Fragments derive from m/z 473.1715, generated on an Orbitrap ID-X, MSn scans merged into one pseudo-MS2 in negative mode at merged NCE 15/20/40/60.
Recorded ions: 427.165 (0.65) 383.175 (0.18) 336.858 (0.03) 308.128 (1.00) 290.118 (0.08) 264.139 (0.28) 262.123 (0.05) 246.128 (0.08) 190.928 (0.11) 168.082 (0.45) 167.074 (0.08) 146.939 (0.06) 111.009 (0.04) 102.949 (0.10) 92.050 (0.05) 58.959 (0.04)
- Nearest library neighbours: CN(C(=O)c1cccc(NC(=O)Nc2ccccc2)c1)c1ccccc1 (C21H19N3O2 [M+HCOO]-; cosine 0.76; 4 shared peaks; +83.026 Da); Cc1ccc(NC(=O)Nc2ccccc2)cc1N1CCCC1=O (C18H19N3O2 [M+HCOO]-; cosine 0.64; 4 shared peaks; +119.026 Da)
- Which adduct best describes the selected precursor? [M+HCOO]-
- Enter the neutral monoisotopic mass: 428.1736
- Candidate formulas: C26H24N2O4 (-0.7 ppm), C19H24N8O2S (-2.3 ppm), C24H29O5P (-4.6 ppm), C16H25FN8O3S (-5.0 ppm), C25H29ClO4 (-5.0 ppm); 87 CHNOPSFCl formulas within 5 ppm
- Predicted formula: C26H24N2O4
- Annotated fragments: 427.165 C26H23N2O4-, 308.128 C19H18NO3-, 168.082 C12H10N-
- SMILES: C1(C(=O)c2ccc(-c3ccc(NC(=O)Nc4ccccc4)cc3)cc2)CCCC1C(=O)O
